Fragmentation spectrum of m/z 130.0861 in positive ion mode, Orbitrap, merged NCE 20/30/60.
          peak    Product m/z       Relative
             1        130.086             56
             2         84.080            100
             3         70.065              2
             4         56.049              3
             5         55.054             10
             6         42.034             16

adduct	[M+H]+
formula	C6H11NO2
smiles	O=C(O)CN1CCCC1
name	2-(Pyrrolidin-1-yl)acetic acid
